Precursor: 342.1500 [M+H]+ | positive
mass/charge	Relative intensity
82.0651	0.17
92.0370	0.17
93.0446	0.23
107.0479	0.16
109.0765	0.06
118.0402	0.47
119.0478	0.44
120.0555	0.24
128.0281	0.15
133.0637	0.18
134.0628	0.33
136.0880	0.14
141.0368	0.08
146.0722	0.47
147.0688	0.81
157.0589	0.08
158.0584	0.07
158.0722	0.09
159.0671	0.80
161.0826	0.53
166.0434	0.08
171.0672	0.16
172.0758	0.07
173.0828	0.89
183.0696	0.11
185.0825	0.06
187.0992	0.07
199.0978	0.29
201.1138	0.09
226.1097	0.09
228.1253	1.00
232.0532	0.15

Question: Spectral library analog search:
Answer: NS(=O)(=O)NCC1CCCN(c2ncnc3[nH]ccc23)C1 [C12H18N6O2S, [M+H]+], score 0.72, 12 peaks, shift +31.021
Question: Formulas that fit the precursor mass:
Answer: C16H19N7S (+1.3 ppm), C8H20F5N7S (+1.8 ppm), C15H29ClFNS2 (+3.9 ppm), C18H20ClN5 (+5.9 ppm); 50 CHNOPSFCl formulas within 10 ppm
Question: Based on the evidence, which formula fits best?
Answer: C16H19N7S
Question: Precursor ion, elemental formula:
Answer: C16H20N7S+
Question: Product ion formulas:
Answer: 161.0826 C8H9N4+; 146.0722 C8H8N3+; 118.0402 C6H4N3+
Question: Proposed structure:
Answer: c1nc(Sc2nnc(C3CCNCC3)n2C2CC2)c2cc[nH]c2n1
Question: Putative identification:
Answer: 4-(4-cyclopropyl-5-{7H-pyrrolo[2,3-d]pyrimidin-4-ylsulfanyl}-4H-1,2,4-triazol-3-yl)piperidine
Question: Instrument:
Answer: Bruker timsTOF Pro 2
Question: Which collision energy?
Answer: 60 eV
Question: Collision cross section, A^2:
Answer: 183.6
